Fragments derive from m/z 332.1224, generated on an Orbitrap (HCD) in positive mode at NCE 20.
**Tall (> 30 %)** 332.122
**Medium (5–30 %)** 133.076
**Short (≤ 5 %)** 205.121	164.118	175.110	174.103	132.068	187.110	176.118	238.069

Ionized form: [M+H]+. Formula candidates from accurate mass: C10H26N3O3PS2 (-0.6 ppm), C9H22FN5O3S2 (+0.9 ppm), C17H18FN3OS (-1.0 ppm), C10H18N7O4P (-2.0 ppm), C9H17ClF3N7O (+4.8 ppm); 28 CHNOPSFCl formulas within 5 ppm. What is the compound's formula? C17H18FN3OS. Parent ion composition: C17H19FN3OS+. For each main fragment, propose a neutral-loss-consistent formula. 205.121 C11H15N3O+; 133.076 C8H9N2+. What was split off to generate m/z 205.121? C6H4FS. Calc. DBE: 10. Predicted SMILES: Fc1ccc(SCC(=O)N(C)C2CN(c3ccccn3)C2)cc1.
